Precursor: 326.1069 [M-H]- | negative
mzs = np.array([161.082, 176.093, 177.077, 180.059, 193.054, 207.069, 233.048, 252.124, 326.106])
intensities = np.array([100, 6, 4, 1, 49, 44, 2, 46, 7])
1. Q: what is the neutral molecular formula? C16H17N5OS
2. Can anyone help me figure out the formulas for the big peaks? 193.054 C8H9N4S-; 161.082 C8H9N4-
3. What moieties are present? amide, thioether, benzene ring
4. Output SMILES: CC(C)c1nnc2ccc(SCC(=O)Nc3ccccc3)nn12
5. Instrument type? Orbitrap ID-X
6. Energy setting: NCE 20%
